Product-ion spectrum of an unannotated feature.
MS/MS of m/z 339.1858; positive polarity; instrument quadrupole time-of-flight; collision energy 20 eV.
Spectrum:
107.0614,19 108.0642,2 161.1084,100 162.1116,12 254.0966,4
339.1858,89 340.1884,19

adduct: [M+H]+
formula: C16H26N4O2S
smiles: CN(C1CCN(c2ccccn2)CC1)S(=O)(=O)N1CCCCC1
